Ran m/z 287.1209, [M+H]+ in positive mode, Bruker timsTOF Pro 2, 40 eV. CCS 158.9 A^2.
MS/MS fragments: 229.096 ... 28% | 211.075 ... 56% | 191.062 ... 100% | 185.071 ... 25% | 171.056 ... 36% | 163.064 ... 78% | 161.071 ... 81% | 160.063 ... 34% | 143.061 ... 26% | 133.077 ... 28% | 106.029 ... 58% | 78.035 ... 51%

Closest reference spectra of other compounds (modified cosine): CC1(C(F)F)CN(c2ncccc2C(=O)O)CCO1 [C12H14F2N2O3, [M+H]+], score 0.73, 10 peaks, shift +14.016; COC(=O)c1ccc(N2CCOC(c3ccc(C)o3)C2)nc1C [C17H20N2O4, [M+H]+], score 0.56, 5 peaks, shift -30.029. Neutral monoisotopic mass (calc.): 286.1129. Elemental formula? C13H16F2N2O3. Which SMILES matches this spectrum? CC1CN(c2ncccc2C(=O)O)CC(C)(C(F)F)O1. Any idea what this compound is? 2-[2-(difluoromethyl)-2,6-dimethylmorpholin-4-yl]pyridine-3-carboxylic acid.
